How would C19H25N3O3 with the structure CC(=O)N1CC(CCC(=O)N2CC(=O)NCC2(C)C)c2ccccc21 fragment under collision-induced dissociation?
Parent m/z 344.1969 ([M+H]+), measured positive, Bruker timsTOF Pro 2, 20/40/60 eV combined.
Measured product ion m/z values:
101.1079	2
129.1028	14
130.0661	100
172.0765	12
174.0922	27
216.1029	17
302.1866	9
344.1975	24
Collision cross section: 170.9
